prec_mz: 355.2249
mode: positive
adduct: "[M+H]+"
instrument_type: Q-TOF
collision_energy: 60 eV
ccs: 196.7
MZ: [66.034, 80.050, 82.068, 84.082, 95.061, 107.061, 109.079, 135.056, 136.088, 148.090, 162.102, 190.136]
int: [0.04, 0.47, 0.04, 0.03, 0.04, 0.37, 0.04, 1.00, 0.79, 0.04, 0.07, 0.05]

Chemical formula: C19H26N6O
Molecular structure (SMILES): CNc1ccc(C(=O)N(C)C2CCN(c3cc(C)nc(C)n3)CC2)cn1
